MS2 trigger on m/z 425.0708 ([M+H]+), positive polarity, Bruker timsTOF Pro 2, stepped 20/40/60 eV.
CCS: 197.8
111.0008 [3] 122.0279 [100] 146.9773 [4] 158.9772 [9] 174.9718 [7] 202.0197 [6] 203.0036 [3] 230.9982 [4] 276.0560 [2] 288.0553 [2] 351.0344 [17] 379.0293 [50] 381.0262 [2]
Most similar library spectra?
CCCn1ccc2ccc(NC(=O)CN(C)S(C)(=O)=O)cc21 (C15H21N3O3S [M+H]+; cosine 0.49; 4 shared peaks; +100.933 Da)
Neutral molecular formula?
C16H22Cl2N2O5S
Losses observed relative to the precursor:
C2H6O (ethanol) to 379.0293
Rings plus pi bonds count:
6
Give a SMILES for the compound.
C(=O)(OCC)C(c1cc(Cl)cc(Cl)c1)N(CC)C(=O)CN(C)S(C)(=O)=O
Name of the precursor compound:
ethyl 2-(3,5-dichlorophenyl)-2-[N-ethyl-2-(N-methylmethanesulfonamido)acetamido]acetate
